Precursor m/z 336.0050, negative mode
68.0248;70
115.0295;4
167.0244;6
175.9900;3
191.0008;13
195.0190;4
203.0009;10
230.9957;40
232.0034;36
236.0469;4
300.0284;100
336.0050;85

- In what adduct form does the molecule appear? [M-H]-
- So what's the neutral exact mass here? 337.0133
- Formula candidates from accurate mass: C12H17ClNO2PS2 (-1.2 ppm), C8H14ClFNO8P (-2.0 ppm), C6H14Cl2FN7S2 (+2.8 ppm), C13H9Cl2N5O2 (-3.1 ppm), C16H4FN3O5 (-3.6 ppm); 51 CHNOPSFCl formulas within 5 ppm
- What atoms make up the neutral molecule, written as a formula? C13H9Cl2N5O2
- Ion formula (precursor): C13H8Cl2N5O2-
- Assign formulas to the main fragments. 300.0284 C13H7ClN5O2-; 230.9957 C11H4ClN2O2-; 203.0009 C10H4ClN2O-; 195.0190 C11H3N2O2-; 68.0248 C2H2N3-
- Functional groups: amide, benzene ring, aryl chloride
- Elucidated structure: Cc1onc(-c2c(Cl)cccc2Cl)c1C(=O)Nn1cnnc1
- Instrument: Orbitrap ID-X
- CE: NCE 15/20/60 merged
